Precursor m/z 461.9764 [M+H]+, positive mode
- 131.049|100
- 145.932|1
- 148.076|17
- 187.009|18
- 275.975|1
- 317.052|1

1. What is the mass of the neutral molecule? 460.9690
2. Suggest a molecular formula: C18H15Cl4N3OS
3. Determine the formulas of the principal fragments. 187.009 C7H8ClN2S+, 148.076 C9H10NO+, 131.049 C9H7O+
4. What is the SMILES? O=C(C=Cc1ccccc1)NC(NC(=S)Nc1ccc(Cl)cc1)C(Cl)(Cl)Cl
5. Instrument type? Orbitrap ID-X
6. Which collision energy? NCE 20
